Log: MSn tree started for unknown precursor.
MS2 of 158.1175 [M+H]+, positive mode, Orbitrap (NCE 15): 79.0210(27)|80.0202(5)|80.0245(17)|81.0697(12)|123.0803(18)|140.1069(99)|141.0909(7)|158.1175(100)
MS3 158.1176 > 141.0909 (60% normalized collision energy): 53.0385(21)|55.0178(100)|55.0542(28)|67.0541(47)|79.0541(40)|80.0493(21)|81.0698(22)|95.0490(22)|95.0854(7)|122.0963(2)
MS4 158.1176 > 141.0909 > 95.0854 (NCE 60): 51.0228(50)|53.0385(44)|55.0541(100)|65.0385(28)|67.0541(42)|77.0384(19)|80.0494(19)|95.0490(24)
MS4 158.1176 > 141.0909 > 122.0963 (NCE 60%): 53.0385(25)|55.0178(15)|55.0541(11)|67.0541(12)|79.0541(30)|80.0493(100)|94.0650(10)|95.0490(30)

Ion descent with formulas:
C8H16NO2+ -(H3N)-> C8H13O2+ -(CH2O2)-> C7H11+
Q: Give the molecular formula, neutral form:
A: C8H15NO2
Q: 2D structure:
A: NCC1(CC(=O)O)CCCC1
Q: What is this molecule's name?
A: Gababutin
